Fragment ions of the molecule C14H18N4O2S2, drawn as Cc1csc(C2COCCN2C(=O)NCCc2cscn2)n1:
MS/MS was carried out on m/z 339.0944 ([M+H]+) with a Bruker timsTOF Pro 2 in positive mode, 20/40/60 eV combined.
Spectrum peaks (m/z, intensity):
# LARGE (30-100%)
100.0222, 185.0749
# MEDIUM (5-30%)
86.0610, 112.0220, 142.0327, 155.0281
# SMALL (0-5%)
85.0112, 211.0542, 339.0947
